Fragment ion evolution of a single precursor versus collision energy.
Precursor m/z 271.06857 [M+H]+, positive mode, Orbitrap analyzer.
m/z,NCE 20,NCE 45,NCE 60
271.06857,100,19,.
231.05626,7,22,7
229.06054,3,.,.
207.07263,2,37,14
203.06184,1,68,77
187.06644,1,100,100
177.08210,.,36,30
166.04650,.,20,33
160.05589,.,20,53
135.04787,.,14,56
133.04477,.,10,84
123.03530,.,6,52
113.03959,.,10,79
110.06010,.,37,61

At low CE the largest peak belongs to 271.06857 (C12H10F3N2O2+); by high CE, 187.06644 (C11H8FN2+) is largest.
1. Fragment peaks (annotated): 231.05626 C12H8FN2O2+; 207.07263 C11H9F2N2+; 203.06184 C11H8FN2O+; 187.06644 C11H8FN2+; 177.08210 C10H10FN2+; 160.05589 C10H7FN+
2. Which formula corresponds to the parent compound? C12H9F3N2O2
3. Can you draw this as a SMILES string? Cc1nn(-c2cccc(F)c2)c(C(F)F)c1C(=O)O
